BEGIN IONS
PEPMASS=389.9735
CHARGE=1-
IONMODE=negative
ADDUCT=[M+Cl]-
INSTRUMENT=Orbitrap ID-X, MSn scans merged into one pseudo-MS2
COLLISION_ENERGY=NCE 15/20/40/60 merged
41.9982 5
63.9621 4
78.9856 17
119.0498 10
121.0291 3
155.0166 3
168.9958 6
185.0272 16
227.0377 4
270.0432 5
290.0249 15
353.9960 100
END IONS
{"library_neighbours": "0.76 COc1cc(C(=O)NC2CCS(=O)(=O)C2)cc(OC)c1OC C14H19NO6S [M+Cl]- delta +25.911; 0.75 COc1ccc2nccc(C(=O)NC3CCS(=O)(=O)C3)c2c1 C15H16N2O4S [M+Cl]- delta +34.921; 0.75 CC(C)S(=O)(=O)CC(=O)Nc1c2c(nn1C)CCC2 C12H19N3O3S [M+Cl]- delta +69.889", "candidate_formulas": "C13H8Cl2FN5O2 (+0.5 ppm), C13H16Cl2FNOS2 (+1.9 ppm), C12H15Cl2NO5S (-2.0 ppm), C16H7Cl2N5O (+3.8 ppm); 61 CHNOPSFCl formulas within 5 ppm", "formula": "C12H15Cl2NO5S", "class": "Benzene and substituted derivatives / Benzenesulfonyl compounds", "smiles": "CS(=O)(=O)c1ccc(C(O)C(CO)NC(=O)C(Cl)Cl)cc1", "name": "thiamphenicol"}
